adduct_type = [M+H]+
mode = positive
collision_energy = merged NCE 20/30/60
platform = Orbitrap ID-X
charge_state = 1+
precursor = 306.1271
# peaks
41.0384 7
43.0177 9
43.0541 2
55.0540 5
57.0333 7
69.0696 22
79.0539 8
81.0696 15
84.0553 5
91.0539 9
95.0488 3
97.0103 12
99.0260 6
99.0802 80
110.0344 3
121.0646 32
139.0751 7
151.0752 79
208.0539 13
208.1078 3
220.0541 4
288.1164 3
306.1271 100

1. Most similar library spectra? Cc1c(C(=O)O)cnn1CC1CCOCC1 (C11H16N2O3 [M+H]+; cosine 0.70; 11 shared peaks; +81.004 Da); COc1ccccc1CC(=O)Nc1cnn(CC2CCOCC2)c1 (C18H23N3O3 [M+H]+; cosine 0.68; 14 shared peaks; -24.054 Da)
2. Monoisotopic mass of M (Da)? 305.1198
3. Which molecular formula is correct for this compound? C15H19N3O2S
4. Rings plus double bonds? 8
5. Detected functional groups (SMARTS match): amide; thiophene; pyrazole
6. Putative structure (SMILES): O=C(Cc1cccs1)Nc1cnn(CC2CCOCC2)c1
